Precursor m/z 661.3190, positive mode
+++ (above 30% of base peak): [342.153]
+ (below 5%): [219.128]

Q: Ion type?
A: [2M+Na]+
Q: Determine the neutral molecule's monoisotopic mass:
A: 319.1644
Q: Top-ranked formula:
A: C15H21N5O3
Q: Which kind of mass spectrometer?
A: Bruker timsTOF Pro 2
Q: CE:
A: 40 eV
Q: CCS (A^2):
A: 253.6
